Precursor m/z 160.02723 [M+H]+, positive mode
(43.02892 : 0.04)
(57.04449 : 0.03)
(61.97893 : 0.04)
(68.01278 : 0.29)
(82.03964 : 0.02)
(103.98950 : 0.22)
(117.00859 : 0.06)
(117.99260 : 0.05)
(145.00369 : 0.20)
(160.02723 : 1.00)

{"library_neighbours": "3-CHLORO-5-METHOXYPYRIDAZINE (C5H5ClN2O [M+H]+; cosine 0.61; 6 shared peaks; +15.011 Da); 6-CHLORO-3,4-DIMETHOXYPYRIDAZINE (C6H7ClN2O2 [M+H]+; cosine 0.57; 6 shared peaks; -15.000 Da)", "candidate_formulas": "C5H6ClN3O (+0.1 ppm), C4H6N3O2P (+1.2 ppm)", "formula": "C5H6ClN3O", "fragments": "145.00369 C4H4ClN3O+, 117.00859 C3H4ClN3+", "smiles": "COc1cc(Cl)nnc1N", "instrument": "Orbitrap ID-X", "collision_energy": "stepped or merged NCE 20/45/60"}
